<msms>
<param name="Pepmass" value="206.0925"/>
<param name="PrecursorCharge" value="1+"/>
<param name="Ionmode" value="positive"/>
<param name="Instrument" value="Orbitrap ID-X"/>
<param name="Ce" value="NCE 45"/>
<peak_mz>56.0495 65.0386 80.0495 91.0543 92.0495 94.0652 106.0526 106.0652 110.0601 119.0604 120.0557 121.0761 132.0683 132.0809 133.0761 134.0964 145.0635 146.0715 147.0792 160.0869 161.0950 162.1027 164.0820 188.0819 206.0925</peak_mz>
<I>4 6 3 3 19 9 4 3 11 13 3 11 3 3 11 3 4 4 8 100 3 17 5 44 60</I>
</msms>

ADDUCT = [M+H]+
NEUTRAL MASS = 205.0851
FORMULA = C10H11N3O2
RDBE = 7
SMILES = Cc1nc2c(cc1C(=O)O)c(C)nn2C
